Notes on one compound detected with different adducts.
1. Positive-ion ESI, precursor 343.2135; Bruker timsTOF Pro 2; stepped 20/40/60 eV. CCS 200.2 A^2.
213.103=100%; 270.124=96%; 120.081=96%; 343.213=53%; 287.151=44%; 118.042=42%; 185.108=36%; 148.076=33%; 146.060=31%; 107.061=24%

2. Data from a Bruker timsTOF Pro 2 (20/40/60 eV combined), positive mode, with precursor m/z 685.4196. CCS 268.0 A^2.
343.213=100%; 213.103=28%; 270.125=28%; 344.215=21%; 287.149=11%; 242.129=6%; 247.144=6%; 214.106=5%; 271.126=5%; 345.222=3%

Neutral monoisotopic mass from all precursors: 342.2062 from 343.2135 as [M+H]+; 342.2062 from 685.4196 as [2M+H]+.
Molecular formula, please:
C19H26N4O2
Can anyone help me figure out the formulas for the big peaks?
from the [M+H]+ precursor, 287.151 C15H19N4O2+, 270.124 C15H16N3O2+, 213.103 C13H13N2O+, 185.108 C12H13N2+, 120.081 C8H10N+
Structure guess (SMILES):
Cc1cc(C)n(Cc2ccc(C(=O)NCC(=O)NC(C)(C)C)cc2)n1
Known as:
N-tert-butyl-2-({4-[(3,5-dimethyl-1H-pyrazol-1-yl)methyl]phenyl}formamido)acetamide
